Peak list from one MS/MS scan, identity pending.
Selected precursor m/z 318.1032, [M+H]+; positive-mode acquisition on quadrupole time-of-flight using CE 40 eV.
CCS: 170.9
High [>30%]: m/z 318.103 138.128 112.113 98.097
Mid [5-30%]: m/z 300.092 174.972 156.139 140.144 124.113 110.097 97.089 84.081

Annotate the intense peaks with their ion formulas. 140.144 C9H18N+, 138.128 C9H16N+, 124.113 C8H14N+, 112.113 C7H14N+, 98.097 C6H12N+. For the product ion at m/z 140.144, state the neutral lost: C6H4Cl2O2. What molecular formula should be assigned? C15H21Cl2NO2. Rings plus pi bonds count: 5. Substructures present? alcohol, tertiary amine, benzene ring, piperidine, aryl chloride. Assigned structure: CC1CCCCN1CC(O)COc1cc(Cl)ccc1Cl.
